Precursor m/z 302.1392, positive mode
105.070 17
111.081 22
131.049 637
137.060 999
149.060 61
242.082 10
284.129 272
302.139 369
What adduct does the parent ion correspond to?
[M+H]+
Formula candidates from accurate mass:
C17H19NO4 (+1.7 ppm), C9H23N3O6S (+3.9 ppm), C11H21F2NO6 (-5.9 ppm), C14H23NO4S (-9.5 ppm); 32 CHNOPSFCl formulas within 10 ppm
Candidate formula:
C17H19NO4
Identify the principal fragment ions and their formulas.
284.129 C17H18NO3+; 137.060 C8H9O2+; 131.049 C9H7O+
Write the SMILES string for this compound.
c1cc(C(=O)NCCc2ccc(C(=O)O)cc2)c(C(C)C)o1
Instrument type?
Bruker timsTOF Pro 2
Energy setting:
20 eV
Collision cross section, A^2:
170.9
